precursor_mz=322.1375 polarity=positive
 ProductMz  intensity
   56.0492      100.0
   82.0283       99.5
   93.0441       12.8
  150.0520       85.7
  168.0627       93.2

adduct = [M+H]+
neutral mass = 321.1300
formula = C13H18F3N3O3
precursor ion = C13H19F3N3O3+
rdbe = 5
smiles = O(C)Cc1nc(OC)cc(N2CCC(O)(C(F)(F)F)CC2)n1
instrument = Orbitrap ID-X
collision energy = NCE 60%
